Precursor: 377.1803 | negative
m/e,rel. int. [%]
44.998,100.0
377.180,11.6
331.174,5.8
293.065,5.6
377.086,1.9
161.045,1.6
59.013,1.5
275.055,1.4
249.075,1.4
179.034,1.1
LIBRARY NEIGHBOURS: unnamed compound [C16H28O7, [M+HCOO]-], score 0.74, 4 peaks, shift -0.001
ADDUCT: [M+HCOO]-
FORMULA: C16H28O7
GROUPS: alcohol; glycoside
SMILES: CC1(C)OC2(C)CCC1CC2OC1OC(CO)C(O)C(O)C1O
NAME: (1R,4S,6R)-1,3,3-Trimethyl-2-oxabicyclo[2.2.2]oct-6-yl beta-D-glucopyranoside
REPORTED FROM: Atractylodes lancea, Atractylodes japonica, Salvia officinalis, Salvia bucharica
INSTRUMENT: Orbitrap ID-X
COLLISION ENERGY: NCE 20%
